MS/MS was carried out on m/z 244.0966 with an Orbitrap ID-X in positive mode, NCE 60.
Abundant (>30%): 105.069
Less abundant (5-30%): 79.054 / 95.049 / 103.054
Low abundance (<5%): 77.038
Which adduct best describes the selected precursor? [M+H]+. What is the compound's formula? C14H13NO3. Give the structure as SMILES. Cc1cccc(Cn2cccc(C(=O)O)c2=O)c1.
